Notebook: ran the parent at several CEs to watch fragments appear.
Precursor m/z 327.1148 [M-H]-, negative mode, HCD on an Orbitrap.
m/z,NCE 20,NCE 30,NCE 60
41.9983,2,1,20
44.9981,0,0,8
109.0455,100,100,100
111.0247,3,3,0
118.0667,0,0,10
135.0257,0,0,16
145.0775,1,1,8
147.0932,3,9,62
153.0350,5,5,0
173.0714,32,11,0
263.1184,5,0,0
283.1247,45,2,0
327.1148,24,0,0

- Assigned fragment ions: 283.1247 C17H16FN2O-; 173.0714 C10H9N2O-; 147.0932 C9H11N2-; 135.0257 C8H4FO-; 118.0667 C8H8N-; 109.0455 C7H6F-; 41.9983 CNO-
- Based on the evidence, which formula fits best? C18H17FN2O3
- Any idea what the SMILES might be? O=C(Cc1ccc(F)cc1)NCc1ccc(C(=O)O)c(C2CC2)n1
